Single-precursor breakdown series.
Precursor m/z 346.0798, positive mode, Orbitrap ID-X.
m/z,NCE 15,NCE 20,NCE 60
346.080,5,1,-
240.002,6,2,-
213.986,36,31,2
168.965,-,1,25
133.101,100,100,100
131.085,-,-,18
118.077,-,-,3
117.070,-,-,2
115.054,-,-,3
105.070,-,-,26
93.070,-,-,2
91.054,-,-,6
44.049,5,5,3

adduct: [M+H]+
formula: C18H20BrNO
smiles: Cc1ccc(C)c(C(C)NC(=O)Cc2ccc(Br)cc2)c1
